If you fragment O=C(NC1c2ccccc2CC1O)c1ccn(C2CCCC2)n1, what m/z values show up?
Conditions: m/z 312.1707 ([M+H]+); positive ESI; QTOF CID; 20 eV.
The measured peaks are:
[95.025 0.02] "C4H3N2O+"
[133.066 0.28] "C9H9O+"
[163.087 1.00] "C9H11N2O+"
[180.114 0.90] "C9H14N3O+"
[312.172 0.03] "C18H22N3O2+"
